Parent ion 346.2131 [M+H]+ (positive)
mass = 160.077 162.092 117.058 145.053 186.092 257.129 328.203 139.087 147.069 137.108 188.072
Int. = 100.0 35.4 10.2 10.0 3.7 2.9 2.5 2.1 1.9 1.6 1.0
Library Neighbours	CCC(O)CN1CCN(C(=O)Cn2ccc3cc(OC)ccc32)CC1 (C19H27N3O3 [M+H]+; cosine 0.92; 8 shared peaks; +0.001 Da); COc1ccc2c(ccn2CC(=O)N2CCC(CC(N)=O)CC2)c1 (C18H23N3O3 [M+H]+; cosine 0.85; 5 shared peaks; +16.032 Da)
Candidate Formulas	C19H27N3O3 (+1.7 ppm), C9H25F2N9O3 (+2.8 ppm), C16H31ClF3NO (+3.5 ppm); 27 CHNOPSFCl formulas within 10 ppm
Formula	C19H27N3O3
Fragments	162.092 C10H12NO+; 160.077 C10H10NO+; 117.058 C8H7N+
Groups	amide, alcohol, methoxy, tertiary amine, benzene ring, indole, piperazine
Smiles	COc1ccc2c(ccn2CC(=O)N2CCN(CC(C)(C)O)CC2)c1
Instrument	Bruker timsTOF Pro 2
Collision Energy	40 eV
Ccs	179.3
